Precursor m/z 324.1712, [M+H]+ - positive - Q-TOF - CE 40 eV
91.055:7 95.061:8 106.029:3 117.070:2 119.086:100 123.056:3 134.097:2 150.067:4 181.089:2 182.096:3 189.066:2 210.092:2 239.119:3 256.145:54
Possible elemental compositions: C19H21N3O2 (+1.7 ppm), C16H22FN3O3 (-1.8 ppm), C11H25N5O4S (+3.7 ppm), C18H26ClNO2 (-4.0 ppm), C14H21F4N3O (+5.7 ppm); 27 CHNOPSFCl formulas within 10 ppm. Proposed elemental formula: C19H21N3O2. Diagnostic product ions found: 91.055 = benzyl/tropylium. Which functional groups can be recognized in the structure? amide, benzene ring, pyridine. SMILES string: c1c(C)cc(C)cc1CNC(=O)c1ccnc(NC(=O)C2CC2)c1.
